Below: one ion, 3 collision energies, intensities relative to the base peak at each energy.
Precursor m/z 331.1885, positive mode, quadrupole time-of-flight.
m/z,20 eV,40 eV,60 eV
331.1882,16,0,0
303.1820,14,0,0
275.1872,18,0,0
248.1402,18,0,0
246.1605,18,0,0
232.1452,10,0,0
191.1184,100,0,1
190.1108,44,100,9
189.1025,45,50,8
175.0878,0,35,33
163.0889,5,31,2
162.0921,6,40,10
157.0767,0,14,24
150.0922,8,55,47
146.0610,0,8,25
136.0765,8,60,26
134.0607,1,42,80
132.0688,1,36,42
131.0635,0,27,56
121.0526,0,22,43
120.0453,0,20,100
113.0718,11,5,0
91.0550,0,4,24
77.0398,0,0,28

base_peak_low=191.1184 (C11H15N2O+); base_peak_high=120.0453 (C7H6NO+)
adduct: [M+H]+
formula: C16H22N6O2
name: 2-(5-ethyl-1H-1,2,3,4-tetrazol-1-yl)-1-[4-(2-methoxyphenyl)piperazin-1-yl]ethan-1-one
smiles: CCc1nnnn1CC(=O)N1CCN(c2ccccc2OC)CC1
